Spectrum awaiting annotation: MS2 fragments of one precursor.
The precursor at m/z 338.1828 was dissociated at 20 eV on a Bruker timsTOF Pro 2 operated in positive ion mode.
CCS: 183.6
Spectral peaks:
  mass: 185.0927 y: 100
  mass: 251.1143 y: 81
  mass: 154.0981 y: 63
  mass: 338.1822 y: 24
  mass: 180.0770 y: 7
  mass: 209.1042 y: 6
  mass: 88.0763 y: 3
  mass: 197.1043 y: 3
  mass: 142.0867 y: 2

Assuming [M+H]+, what neutral mass results? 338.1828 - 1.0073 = 337.1755 Da.
Against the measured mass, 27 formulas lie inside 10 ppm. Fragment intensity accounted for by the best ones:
C15H23N5O4 +1.5 ppm, 100%
C13H25F2N5OS +2.2 ppm, 100%
C13H20FN9O -5.8 ppm, 100%
Tie-break: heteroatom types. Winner C15H23N5O4 (+1.5 ppm, RDBE 7); runner-up C13H20FN9O needs more element kinds.
Annotated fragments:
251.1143 C11H15N4O3+, loss of morpholine (C4H9NO)
209.1042 C9H13N4O2+, loss of C6H11NO2
185.0927 C8H13N2O3+, loss of C7H11N3O
180.0770 C8H10N3O2+, loss of C7H14N2O2
154.0981 C7H12N3O+, loss of C8H12N2O3
88.0763 C4H10NO+, loss of C11H14N4O3
Here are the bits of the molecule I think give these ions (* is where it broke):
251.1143 *C(=O)CCNC(=O)N1CCC(c2nc(C)no2)C1
209.1042 *CNC(=O)N1CCC(c2nc(C)no2)C1
185.0927 *C(=O)NCCC(=O)N1CCOCC1
180.0770 *C(=O)N1CCC(c2nc(C)no2)C1
Thus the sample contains 3-(3-methyl-1,2,4-oxadiazol-5-yl)-N-[3-(morpholin-4-yl)-3-oxopropyl]pyrrolidine-1-carboxamide (C15H23N5O4), drawn as Cc1noc(C2CCN(C(=O)NCCC(=O)N3CCOCC3)C2)n1.
